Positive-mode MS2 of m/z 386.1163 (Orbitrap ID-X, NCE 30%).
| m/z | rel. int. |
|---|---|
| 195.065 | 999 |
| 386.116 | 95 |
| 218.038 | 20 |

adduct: [M+H]+
neutral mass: 385.1096
candidate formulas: C17H21F2N3OS2 (-1.0 ppm), C11H20F5N3O4S (-1.2 ppm), C19H19N3O4S (-1.6 ppm), C12H19N9O2S2 (-3.3 ppm), C11H18ClF6N5O (-3.6 ppm); 70 CHNOPSFCl formulas within 5 ppm
formula: C19H19N3O4S
smiles: COc1cc(C(=O)Nc2nnc(Cc3ccccc3)s2)cc(OC)c1OC
name: N-(5-benzyl-1,3,4-thiadiazol-2-yl)-3,4,5-trimethoxybenzamide
